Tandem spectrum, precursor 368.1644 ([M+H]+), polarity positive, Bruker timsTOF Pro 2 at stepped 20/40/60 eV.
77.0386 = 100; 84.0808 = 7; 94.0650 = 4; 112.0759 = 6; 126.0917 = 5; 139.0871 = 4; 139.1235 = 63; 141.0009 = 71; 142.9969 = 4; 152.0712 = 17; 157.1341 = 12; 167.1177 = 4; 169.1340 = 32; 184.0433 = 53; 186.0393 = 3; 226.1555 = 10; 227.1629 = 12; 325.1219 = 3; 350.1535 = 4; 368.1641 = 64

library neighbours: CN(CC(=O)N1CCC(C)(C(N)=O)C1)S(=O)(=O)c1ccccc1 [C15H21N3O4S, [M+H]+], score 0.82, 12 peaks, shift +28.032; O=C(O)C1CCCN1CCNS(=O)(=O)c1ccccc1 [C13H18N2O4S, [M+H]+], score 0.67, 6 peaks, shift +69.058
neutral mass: 367.1566
candidate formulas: C17H25N3O4S (+1.5 ppm), C10H25F3N5O4P (-6.8 ppm), C14H21N7O5 (-9.0 ppm), C14H26ClF4NO3 (+9.2 ppm), C12H23ClFN7O3 (+9.9 ppm); 71 CHNOPSFCl formulas within 10 ppm
formula: C17H25N3O4S
fragments: 226.1555 C11H20N3O2+; 184.0433 C8H10NO2S+; 169.1340 C9H17N2O+; 157.1341 C8H17N2O+; 152.0712 C8H10NO2+; 141.0009 C6H5O2S+; 139.1235 C8H15N2+; 77.0386 C6H5+
smiles: O=C(NCC)C1CCCN(C(=O)CN(C)S(=O)(=O)c2ccccc2)C1
